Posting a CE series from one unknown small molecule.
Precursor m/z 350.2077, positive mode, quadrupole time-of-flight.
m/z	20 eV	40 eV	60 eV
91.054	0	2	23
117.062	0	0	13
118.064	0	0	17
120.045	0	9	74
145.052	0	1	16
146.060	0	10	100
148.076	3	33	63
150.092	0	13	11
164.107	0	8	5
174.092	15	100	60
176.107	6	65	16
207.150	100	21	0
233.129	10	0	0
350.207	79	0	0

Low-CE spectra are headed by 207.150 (C12H19N2O+); high-CE spectra are headed by 146.060 (C9H8NO+).
{"adduct": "[M+H]+", "formula": "C18H27N3O4", "smiles": "C1COCC(CNC(=O)N(C)CC2CN(CC)c3ccccc3O2)O1"}
